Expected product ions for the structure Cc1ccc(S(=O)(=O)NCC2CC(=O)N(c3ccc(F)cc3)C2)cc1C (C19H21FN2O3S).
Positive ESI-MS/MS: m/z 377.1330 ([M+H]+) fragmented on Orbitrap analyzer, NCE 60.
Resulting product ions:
(79.0538; 247) C6H7+
(84.0440; 84) C4H6NO+
(103.0538; 141) C8H7+
(105.0694; 1000) C8H9+
(123.0800; 313)
(124.0552; 125) C7H7FN+
(125.0630; 96)
(133.0756; 492)
